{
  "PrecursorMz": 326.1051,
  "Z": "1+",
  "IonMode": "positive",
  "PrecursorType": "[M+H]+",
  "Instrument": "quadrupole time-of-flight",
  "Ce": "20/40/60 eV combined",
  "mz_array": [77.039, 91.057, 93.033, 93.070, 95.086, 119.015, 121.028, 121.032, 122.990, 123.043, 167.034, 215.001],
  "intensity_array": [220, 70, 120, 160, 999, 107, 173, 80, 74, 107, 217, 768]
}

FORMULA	C15H19NO5S
GROUPS	carboxylic acid, methoxy, sulfonamide, benzene ring
SMILES	COc1cc(C(=O)O)ccc1S(=O)(=O)NC1CCCC2CC21
NAME	rac-4-{[(1R,6S)-bicyclo[4.1.0]heptan-2-yl]sulfamoyl}-3-methoxybenzoic acid
